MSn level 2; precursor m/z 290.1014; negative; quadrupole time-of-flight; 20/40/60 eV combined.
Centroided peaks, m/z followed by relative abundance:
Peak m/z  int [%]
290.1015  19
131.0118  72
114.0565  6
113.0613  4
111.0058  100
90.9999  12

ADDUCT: [M-H]-
CANDIDATE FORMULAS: C13H16F3NO3 (+1.5 ppm), C10H18ClN5O3 (-3.9 ppm), C8H17ClF3N5O (+4.5 ppm), C13H19F2NO2S (-6.1 ppm), C11H16ClF2N5 (+8.4 ppm); 32 CHNOPSFCl formulas within 10 ppm
FORMULA: C13H16F3NO3
PRECURSOR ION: C13H15F3NO3-
FRAGMENTS: 131.0118 C6H2F3-, 114.0565 C5H8NO2-, 113.0613 C6H9O2-
SMILES: O(C)CC(C)(CCO)NC(=O)c1cc(F)c(F)cc1F
